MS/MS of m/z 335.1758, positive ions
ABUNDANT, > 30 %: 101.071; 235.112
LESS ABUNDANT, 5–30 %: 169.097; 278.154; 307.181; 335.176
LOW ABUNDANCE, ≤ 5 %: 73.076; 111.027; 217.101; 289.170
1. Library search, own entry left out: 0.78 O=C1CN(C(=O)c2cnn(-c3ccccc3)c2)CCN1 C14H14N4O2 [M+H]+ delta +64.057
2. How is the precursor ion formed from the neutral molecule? [M+H]+
3. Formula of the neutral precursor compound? C21H22N2O2
4. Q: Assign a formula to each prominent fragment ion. 307.181 C20H23N2O+; 278.154 C19H20NO+; 235.112 C17H15O+; 169.097 C8H13N2O2+; 101.071 C4H9N2O+
5. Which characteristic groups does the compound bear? amide, lactam, benzene ring, piperazine
6. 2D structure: O=C1CN(C(=O)CCCc2ccc3c(c2)-c2ccccc2C3)CCN1
7. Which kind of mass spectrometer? Bruker timsTOF Pro 2
8. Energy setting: 20 eV
9. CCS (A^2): 181.3
